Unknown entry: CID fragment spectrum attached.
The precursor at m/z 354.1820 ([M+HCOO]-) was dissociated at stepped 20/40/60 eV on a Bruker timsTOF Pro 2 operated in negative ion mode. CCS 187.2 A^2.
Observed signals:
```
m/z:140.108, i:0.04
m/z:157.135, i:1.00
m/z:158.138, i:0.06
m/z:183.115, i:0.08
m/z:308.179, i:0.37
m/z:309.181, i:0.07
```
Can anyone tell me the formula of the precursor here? C17H25FN3O4-
Assigned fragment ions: 308.179 C16H23FN3O2-, 157.135 C8H17N2O-, 140.108 C8H14NO-
Assigned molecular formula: C16H24FN3O2
Substructures: amide, urea, benzene ring, aryl fluoride
Structure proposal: CCCNC(=O)C(CCC)NC(=O)NCc1ccc(F)cc1
Q: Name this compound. 2-({[(4-fluorophenyl)methyl]carbamoyl}amino)-N-propylpentanamide
